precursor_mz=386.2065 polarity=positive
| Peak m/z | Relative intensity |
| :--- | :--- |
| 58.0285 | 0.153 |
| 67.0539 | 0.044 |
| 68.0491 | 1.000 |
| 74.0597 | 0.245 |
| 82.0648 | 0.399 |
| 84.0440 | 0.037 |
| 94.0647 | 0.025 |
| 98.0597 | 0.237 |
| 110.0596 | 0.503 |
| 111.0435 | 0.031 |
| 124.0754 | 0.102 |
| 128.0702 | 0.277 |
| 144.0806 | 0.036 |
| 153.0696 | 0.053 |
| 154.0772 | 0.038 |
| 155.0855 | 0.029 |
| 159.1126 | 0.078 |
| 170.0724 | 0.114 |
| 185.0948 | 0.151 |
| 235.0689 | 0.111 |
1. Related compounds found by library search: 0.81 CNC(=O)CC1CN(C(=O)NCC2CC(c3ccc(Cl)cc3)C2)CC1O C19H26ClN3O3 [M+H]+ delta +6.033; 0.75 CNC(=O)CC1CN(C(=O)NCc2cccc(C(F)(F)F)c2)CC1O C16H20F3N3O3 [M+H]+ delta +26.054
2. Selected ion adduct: [M+H]+
3. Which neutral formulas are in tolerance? C21H27N3O4 (-2.4 ppm), C14H32FN5O2S2 (+2.8 ppm), C15H32ClN3O6 (+3.3 ppm); 29 CHNOPSFCl formulas within 5 ppm
4. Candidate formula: C21H27N3O4
5. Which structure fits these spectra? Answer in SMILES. CNC(=O)CC1CN(C(=O)NCCc2ccc(OC)c3ccccc23)CC1O
6. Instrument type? Orbitrap ID-X
7. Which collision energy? 60% (normalized)
